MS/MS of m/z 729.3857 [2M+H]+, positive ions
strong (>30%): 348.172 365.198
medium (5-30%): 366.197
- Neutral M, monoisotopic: 364.1899
- Provide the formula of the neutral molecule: C21H24N4O2
- RDB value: 12
- Moieties: amide, benzene ring, pyrazole
- Annotation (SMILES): NC(=O)c1ccn(-c2ccc(NC(=O)C3C4CC5CC(C4)CC3C5)cc2)n1
- Instrument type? Bruker timsTOF Pro 2
- Collision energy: 40 eV
- CCS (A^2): 282.5
